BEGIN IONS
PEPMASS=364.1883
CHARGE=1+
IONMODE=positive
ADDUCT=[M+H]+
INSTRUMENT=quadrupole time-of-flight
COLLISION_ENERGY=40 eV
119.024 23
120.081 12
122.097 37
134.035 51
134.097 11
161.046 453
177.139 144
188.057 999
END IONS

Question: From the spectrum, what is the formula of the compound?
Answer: C19H21N7O
Question: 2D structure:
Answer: c1cc(C2CCN(C(=O)Nc3ccc(-n4nccn4)nc3)CC2)cnc1C
